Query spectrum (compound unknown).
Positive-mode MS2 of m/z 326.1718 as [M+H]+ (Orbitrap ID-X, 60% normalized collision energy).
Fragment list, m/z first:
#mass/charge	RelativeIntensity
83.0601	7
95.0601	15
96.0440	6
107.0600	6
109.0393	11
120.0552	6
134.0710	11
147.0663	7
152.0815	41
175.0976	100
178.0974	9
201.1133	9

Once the [M+H]+ adduct is accounted for, M = 326.1718 - 1.0073 = 325.1645 Da.
Within 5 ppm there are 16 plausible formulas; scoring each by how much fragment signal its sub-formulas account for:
C16H27N3S2 -0.4 ppm, 20%
C16H19N7O -1.8 ppm, 100%
C11H19F4N7 +2.2 ppm, 12%
C15H23N3O5 +2.3 ppm, 49%
For C16H19N7O, m/z 175.0976 corresponds to C9H11N4+; C15H23N3O5 offers no such fragment.
C16H19N7O was retained as the molecular formula: -1.8 ppm, RDBE 11, best fragment agreement.
Interpretation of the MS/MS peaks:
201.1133 C11H13N4+, loss of C5H7N3O
178.0974 C9H12N3O+, loss of C7H8N4
175.0976 C9H11N4+, loss of C7H9N3O
152.0815 C7H10N3O+, loss of C9H10N4
147.0663 C7H7N4+, loss of C9H13N3O
134.0710 C7H8N3+, loss of C9H12N4O
109.0393 C5H5N2O+, loss of C11H15N5
Substructures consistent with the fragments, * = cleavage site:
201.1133 *CCN(CC*)c1nccn2nc(C)cc12
178.0974 *CCN(CC*)c1nccc(OC)n1
147.0663 *N(*)c1nccn2nc(C)cc12
134.0710 *c1nccn2nc(C)cc12
The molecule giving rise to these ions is COc1ccnc(N2CCN(c3nccn4nc(C)cc34)CC2)n1 (C16H19N7O).
